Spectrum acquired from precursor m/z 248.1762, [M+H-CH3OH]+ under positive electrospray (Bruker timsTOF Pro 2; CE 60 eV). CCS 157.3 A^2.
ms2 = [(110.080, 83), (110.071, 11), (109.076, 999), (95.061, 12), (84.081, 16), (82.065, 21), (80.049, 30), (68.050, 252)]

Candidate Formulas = C8H25N9S (-0.8 ppm), C15H25N3O2 (+1.7 ppm), C12H26FN3O3 (-2.4 ppm), C14H30ClNO2 (-4.9 ppm), C8H22FN9O (+7.2 ppm); 7 CHNOPSFCl formulas within 10 ppm
Formula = C15H25N3O2
Smiles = COC1(CNC(=O)C(C)Cc2c(C)n[nH]c2C)CCC1
